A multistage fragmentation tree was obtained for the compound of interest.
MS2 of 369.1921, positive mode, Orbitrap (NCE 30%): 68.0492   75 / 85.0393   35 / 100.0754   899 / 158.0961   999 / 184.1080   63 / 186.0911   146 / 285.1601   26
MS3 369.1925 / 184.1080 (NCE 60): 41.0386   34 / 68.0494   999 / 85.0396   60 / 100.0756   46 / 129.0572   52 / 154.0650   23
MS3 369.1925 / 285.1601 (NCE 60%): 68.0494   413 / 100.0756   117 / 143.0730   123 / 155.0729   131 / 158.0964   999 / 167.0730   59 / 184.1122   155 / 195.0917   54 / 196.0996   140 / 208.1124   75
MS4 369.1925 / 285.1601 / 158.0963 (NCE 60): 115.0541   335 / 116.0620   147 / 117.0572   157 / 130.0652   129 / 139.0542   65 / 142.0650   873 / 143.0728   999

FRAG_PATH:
C20H25N4O3+, minus C12H11NO gives C8H14N3O2+
C20H25N4O3+, minus C3H4N2O gives C17H21N2O2+, minus C6H9NO2 gives C11H12N+
Which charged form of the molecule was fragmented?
[M+H]+
Composition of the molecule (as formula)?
C20H24N4O3
Identify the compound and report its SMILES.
CCc1cccc2c(CC(=O)N3CC(OC)CC3c3nnc(C)o3)c[nH]c12
